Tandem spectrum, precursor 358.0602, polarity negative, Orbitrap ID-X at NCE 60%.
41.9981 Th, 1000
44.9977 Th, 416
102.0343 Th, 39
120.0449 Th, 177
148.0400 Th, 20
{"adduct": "[M+HCOO]-", "neutral_mass": "313.0618", "candidate_formulas": "C8H14Cl2FN7O (-0.3 ppm), C16H12ClN3O2 (+0.6 ppm), C10H17Cl2F4NO (-1.1 ppm), C8H10F3N5O5 (-4.5 ppm), C14H17ClNO3P (-4.7 ppm); 29 CHNOPSFCl formulas within 5 ppm", "formula": "C16H12ClN3O2", "fragments": "120.0449 C7H6NO-, 102.0343 C7H4N-, 41.9981 CNO-", "diagnostic_ions": "41.9981 = cyanate", "groups": "amide; benzene ring; aryl chloride", "smiles": "O=C(NCc1nc(-c2ccc(Cl)cc2)no1)c1ccccc1"}
